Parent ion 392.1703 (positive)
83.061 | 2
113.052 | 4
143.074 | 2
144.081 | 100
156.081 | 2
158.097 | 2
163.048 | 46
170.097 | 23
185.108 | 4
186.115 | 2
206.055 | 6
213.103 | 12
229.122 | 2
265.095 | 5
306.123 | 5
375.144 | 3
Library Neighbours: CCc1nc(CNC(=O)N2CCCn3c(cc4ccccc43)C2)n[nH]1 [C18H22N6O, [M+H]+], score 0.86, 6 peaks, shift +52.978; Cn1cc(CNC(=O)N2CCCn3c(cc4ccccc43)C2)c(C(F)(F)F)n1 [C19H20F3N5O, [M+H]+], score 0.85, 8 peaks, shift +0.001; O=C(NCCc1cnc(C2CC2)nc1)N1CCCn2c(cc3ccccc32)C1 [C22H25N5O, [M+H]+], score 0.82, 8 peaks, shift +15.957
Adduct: [M+H]+
Neutral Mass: 391.1620
Formula: C19H20F3N5O
Smiles: c12cc3ccccc3n1CCCN(C(=O)NC(c1cnn(C)c1)C(F)(F)F)C2
Instrument: Bruker timsTOF Pro 2
Collision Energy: 40 eV
Ccs: 177.1
